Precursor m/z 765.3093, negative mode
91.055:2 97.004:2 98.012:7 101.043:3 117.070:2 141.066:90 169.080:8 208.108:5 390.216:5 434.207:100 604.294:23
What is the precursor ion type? [M+HCOO]-
Mass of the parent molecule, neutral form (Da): 720.3128
What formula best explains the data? C37H48N6O5S2
Chemical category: Organic acids and derivatives > Carboxylic acids and derivatives > Amino acids, peptides, and analogues
Proper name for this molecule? ritonavir
Can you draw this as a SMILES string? c1ncsc1COC(=O)NC(Cc1ccccc1)C(O)CC(Cc1ccccc1)NC(=O)C(NC(=O)N(C)Cc1csc(C(C)C)n1)C(C)C
Instrument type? Orbitrap ID-X
CE: stepped or merged NCE 15/20/60
